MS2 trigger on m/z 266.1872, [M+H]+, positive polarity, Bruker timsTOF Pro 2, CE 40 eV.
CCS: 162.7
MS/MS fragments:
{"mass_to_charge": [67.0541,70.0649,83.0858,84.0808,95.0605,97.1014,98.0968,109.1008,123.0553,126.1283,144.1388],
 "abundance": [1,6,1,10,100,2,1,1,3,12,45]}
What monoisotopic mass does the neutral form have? 265.1790
Formula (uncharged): C14H23N3O2
Loss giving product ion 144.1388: C6H6N2O
From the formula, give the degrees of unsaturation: 5
In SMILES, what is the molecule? Cc1cc(CC(=O)N2CCC(CO)(C(C)C)C2)n[nH]1
